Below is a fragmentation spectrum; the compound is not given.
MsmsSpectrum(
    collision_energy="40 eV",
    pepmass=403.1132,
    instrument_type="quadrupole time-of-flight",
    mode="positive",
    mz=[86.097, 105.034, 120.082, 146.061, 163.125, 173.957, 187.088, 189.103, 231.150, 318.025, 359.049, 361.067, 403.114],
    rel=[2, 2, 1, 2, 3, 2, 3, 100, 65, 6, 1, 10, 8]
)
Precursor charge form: [M+H]+. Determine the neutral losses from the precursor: C3H6 (propene) to 361.067. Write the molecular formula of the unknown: C19H23BrN4O. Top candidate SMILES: c1ncc(NC(=O)c2ccc(N3CCN(C(C)C)CC3)cc2)cc1Br.
